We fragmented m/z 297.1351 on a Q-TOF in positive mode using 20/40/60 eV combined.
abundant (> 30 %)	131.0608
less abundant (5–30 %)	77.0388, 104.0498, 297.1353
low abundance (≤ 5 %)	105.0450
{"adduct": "[M+H]+", "formula": "C16H16N4O2", "smiles": "o1nc2c(c1C(=O)NCc1ccc3cc[nH]c3n1)CCCC2"}
